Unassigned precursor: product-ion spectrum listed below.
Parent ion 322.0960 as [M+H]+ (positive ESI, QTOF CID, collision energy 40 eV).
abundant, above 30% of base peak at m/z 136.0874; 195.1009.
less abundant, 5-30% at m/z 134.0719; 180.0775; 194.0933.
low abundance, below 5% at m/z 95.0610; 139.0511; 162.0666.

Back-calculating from [M+H]+, 322.0960 - 1.0073 yields a neutral mass of 321.0887 Da.
formula_candidates=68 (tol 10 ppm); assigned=C15H16ClN3O3; error=+2.2 ppm; rdbe=9
Fragment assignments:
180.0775 C8H10N3O2+, loss of C7H7ClO
136.0874 C7H10N3+, loss of C8H7ClO3
134.0719 C7H8N3+, loss of C8H9ClO3
Explained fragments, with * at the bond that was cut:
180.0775 *c1nnc2n1CCC(C(=O)OC)C2
136.0874 *Cc1nnc2n1CCC(*)C2
134.0719 *Cc1nnc2n1CCC(*)C2
Compound: C1c2nnc(COc3ccc(Cl)cc3)n2CCC1C(=O)OC; Formula: C15H16ClN3O3
